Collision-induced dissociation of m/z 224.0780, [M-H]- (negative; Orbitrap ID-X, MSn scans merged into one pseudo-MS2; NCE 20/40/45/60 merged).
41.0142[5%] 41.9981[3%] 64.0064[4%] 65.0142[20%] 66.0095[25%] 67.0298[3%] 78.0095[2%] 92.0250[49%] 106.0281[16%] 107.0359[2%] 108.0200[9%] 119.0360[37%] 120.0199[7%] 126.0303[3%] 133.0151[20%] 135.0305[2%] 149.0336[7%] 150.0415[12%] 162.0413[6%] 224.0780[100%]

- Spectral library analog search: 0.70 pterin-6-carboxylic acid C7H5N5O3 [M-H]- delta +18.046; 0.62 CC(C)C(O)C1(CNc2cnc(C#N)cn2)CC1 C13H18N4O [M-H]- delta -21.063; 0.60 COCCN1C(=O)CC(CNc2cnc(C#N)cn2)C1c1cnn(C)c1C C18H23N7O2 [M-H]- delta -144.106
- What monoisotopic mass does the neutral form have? 225.0862
- Which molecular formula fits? C8H11N5O3
- Which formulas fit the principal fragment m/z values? 150.0415 C5H4N5O-, 133.0151 C5HN4O-, 120.0199 C5H2N3O-, 119.0360 C5H3N4-, 106.0281 C4H2N4-
- NP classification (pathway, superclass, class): Alkaloids; Pseudoalkaloids; pteridine alkaloids
- Elucidated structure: Nc1nc(=O)c2ncn(COCCO)c2[nH]1
- Name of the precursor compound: acyclovir
- Producer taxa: Epicoccum nigrum
